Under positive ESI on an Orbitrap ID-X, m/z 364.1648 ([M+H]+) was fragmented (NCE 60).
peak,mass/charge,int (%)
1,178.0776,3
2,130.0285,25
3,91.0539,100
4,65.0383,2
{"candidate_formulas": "C17H25F3NO2P (+0.1 ppm), C9H21F4N9S (-0.4 ppm), C21H21N3O3 (-2.1 ppm), C10H23F2N5O7 (+2.7 ppm); 33 CHNOPSFCl formulas within 5 ppm", "formula": "C21H21N3O3", "fragments": "130.0285 C8H4NO+, 91.0539 C7H7+", "rdbe": "13", "smiles": "c1(=O)c2ccccc2c(C(=O)N(C)C2CCOC2)nn1Cc1ccccc1"}
